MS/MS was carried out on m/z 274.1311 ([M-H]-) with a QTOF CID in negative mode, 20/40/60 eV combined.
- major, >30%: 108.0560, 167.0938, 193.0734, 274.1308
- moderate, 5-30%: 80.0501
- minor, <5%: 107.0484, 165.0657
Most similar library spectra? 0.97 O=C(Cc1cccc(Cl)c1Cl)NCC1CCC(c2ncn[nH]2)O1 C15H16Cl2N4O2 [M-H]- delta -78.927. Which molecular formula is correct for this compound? C13H17N5O2. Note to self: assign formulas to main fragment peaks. 193.0734 C8H9N4O2-; 167.0938 C7H11N4O-; 108.0560 C5H6N3-. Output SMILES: Cc1[nH]ccc1C(=O)NCC1CCC(c2ncn[nH]2)O1. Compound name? 2-methyl-N-{[(2R,5S)-5-(1H-1,2,4-triazol-5-yl)oxolan-2-yl]methyl}-1H-pyrrole-3-carboxamide.
